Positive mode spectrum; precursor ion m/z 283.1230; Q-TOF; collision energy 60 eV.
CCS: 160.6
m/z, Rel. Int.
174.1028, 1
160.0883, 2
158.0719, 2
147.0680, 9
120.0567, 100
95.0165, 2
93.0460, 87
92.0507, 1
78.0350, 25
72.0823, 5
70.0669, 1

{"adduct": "[M+H]+", "formula": "C12H18N4O2S", "groups": "sulfonamide; pyridine", "smiles": "c12ccccn1c(C(NS(=O)(=O)CC)C(C)C)nn2"}
